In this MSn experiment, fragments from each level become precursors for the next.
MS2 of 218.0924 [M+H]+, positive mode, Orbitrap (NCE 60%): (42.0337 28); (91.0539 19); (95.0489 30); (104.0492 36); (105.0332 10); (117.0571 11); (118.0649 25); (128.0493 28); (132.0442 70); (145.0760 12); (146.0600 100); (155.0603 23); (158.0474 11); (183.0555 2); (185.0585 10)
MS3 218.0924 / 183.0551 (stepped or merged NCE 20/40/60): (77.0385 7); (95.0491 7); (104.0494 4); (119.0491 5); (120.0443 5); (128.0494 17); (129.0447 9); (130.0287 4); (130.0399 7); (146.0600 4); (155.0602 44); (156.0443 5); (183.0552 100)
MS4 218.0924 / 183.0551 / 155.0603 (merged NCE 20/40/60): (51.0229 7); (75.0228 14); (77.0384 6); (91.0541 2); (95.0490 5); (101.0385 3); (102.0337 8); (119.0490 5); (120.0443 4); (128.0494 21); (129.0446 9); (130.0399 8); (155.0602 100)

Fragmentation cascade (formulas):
C11H12N3O2+, minus H5NO gives C11H7N2O+, minus CO gives C10H7N2+
{"formula": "C11H11N3O2", "smiles": "Cn1cc(Nc2ccccc2)c(C(=O)O)n1"}
